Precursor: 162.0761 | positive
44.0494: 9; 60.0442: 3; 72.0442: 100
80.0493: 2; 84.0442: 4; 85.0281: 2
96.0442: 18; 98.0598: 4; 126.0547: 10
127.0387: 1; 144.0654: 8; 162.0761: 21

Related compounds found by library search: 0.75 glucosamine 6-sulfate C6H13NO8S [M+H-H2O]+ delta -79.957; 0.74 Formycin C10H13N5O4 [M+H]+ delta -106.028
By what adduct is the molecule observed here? [M+H-H2O]+
From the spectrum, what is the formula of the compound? C6H13NO5
Major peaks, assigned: 144.0654 C6H10NO3+; 126.0547 C6H8NO2+; 96.0442 C5H6NO+; 72.0442 C3H6NO+; 44.0494 C2H6N+
IHD? 1
Biosynthetic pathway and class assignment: Carbohydrates / Aminosugars and aminoglycosides
Deduced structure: NC1C(O)OC(CO)C(O)C1O
Putative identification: D-Galactosamine
From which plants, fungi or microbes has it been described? Escherichia coli
Instrument: Orbitrap ID-X
Collision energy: NCE 15
